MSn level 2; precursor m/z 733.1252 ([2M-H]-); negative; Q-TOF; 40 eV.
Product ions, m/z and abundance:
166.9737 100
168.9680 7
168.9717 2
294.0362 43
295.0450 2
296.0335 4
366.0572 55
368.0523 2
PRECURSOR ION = C34H35Cl2N2O8S2-
FORMULA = C17H18ClNO4S
RDBE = 9
GROUPS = carboxylic acid, amide, benzene ring, thiophene, aryl chloride
SMILES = O=C(O)CCN(C(=O)c1sc2ccccc2c1Cl)C1CCOCC1
